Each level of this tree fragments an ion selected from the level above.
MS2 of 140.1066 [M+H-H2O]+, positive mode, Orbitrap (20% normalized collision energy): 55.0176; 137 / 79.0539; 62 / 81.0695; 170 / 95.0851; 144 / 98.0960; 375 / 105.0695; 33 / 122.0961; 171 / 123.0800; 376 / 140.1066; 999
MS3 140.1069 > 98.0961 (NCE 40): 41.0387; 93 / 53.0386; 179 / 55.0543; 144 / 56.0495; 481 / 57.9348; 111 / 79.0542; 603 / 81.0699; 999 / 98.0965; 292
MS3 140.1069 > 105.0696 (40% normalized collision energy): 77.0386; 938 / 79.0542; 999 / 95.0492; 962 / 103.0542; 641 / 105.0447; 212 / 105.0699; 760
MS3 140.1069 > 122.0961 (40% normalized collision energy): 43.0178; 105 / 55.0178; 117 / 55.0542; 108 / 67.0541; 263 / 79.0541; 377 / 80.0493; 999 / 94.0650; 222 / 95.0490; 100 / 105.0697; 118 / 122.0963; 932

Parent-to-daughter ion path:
C8H14NO+ -(C2H2O)-> C6H12N+
C8H14NO+ -(H5NO)-> C8H9+
C8H14NO+ -(H2O)-> C8H12N+
1. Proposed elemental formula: C8H15NO2
2. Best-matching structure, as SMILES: NCC1(CC(=O)O)CCCC1
3. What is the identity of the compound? Gababutin
